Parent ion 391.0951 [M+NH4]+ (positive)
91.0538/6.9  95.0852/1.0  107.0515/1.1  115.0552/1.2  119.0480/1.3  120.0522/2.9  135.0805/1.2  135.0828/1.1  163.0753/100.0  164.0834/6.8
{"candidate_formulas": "C18H13ClFN3O3 (-4.5 ppm), C16H14F3NO4S (+4.6 ppm), C19H17ClNO3P (-5.9 ppm), C10H19F4NO5S2 (-7.5 ppm); 144 CHNOPSFCl formulas within 10 ppm", "formula": "C16H14F3NO4S", "fragments": "164.0834 C10H12O2+; 163.0753 C10H11O2+; 91.0538 C7H7+", "groups": "sulfonamide, benzene ring, aryl fluoride", "name": "N-[1-(2,3-dihydro-1,4-benzodioxin-6-yl)ethyl]-2,3,4-trifluorobenzene-1-sulfonamide", "smiles": "CC(NS(=O)(=O)c1ccc(F)c(F)c1F)c1ccc2c(c1)OCCO2", "instrument": "Bruker timsTOF Pro 2", "collision_energy": "40 eV", "ccs": "186.2"}
